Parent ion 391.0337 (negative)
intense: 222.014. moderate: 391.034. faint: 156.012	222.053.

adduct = [M-H]-
neutral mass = 392.0420
formula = C18H17ClN2O2S2
fragments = 222.014 C11H9ClNS-
groups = sulfonamide, benzene ring, thiazole, aryl chloride
smiles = Cc1nc(-c2ccc(Cl)cc2)sc1CCNS(=O)(=O)c1ccccc1
instrument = Orbitrap ID-X
collision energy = NCE 20%
